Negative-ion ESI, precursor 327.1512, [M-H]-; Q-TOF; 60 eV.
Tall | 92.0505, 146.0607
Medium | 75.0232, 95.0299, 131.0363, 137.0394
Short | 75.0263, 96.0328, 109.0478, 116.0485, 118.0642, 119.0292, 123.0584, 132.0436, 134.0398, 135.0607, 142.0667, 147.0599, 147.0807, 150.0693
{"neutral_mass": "328.1587", "candidate_formulas": "C19H21FN2O2 (-0.7 ppm), C16H22F2N2O3 (-4.2 ppm), C14H24N4O3S (+4.8 ppm); 41 CHNOPSFCl formulas within 10 ppm", "formula": "C19H21FN2O2", "fragments": "146.0607 C9H8NO-; 131.0363 C8H5NO-; 95.0299 C6H4F-; 92.0505 C6H6N-; 75.0232 C6H3-", "groups": "amide; tertiary amine; benzene ring; morpholine; aryl fluoride", "smiles": "CC(C(=O)Nc1ccccc1)N1CCOC(c2cccc(F)c2)C1"}
